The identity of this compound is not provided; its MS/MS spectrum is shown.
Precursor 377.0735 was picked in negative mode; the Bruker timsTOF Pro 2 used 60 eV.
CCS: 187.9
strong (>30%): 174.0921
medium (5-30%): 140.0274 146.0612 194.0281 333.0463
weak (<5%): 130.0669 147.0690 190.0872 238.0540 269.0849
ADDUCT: [M-H]-
FORMULA: C18H19ClN2O3S
GROUPS: amide, aniline nitrogen, sulfonamide, benzene ring, aryl chloride
SMILES: c12ccc(S(=O)(=O)Nc3cc(Cl)ccc3C)cc1CCCN2C(C)=O
